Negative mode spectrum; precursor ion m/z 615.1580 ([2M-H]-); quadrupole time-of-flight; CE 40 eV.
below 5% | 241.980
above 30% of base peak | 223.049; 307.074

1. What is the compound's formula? C14H16N2O4S
2. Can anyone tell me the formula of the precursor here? C28H31N4O8S2-
3. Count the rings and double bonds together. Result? 8
